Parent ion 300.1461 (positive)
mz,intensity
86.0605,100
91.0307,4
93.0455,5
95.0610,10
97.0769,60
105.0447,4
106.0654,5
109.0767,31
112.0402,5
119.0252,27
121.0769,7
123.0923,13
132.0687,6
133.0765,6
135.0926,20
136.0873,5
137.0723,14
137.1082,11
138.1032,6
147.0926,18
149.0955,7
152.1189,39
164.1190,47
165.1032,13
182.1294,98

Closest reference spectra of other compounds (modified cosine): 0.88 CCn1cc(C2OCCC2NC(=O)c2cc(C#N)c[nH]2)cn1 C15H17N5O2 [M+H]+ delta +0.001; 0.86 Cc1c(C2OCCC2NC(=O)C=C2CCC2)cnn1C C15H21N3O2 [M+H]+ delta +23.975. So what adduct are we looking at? [M+H]+. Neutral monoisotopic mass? 299.1382. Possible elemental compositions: C7H19ClFN9O (+1.0 ppm), C9H23Cl2N7 (-1.3 ppm), C15H17N5O2 (+2.0 ppm); 25 CHNOPSFCl formulas within 10 ppm. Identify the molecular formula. C15H17N5O2. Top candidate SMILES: Cc1c(C2OCCC2NC(=O)c2cc(C#N)c[nH]2)cnn1C. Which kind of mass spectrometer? Bruker timsTOF Pro 2. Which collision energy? 40 eV. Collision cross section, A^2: 180.0.
